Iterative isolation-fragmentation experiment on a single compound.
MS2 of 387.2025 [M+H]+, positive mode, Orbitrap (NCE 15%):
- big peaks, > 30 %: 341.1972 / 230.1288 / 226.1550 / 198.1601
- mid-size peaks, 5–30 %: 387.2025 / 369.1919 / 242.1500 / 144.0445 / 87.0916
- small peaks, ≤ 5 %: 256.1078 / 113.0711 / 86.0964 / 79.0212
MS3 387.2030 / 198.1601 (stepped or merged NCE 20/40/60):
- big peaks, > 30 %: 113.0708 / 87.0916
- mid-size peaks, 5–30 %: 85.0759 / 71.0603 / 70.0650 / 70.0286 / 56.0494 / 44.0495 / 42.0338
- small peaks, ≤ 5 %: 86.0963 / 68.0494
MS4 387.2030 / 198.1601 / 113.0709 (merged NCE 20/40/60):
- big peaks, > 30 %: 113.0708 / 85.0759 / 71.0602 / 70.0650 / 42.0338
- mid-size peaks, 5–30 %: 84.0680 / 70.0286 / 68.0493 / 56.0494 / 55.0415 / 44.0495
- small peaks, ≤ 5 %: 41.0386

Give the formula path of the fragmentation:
C20H27N4O4+, minus C10H7NO3 gives C10H20N3O+, minus C5H11N gives C5H9N2O+
Question: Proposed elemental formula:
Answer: C20H26N4O4
Question: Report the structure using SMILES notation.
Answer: C1CN(C(=O)c2cc3ccccc3[nH]2)CCN1C(=O)NC(C(=O)O)C(C)CC
